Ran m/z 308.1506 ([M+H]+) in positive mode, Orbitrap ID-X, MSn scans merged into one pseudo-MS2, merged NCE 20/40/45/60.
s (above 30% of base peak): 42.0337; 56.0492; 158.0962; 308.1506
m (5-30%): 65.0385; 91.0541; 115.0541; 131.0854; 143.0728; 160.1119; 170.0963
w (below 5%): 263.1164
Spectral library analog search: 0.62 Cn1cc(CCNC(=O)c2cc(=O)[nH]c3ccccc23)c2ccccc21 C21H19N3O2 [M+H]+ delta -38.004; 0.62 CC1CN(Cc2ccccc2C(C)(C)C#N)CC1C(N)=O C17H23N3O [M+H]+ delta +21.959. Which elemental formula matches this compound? C17H17N5O. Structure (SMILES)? c1ccc(C2(c3nc(-c4ccncn4)no3)CCNCC2)cc1.
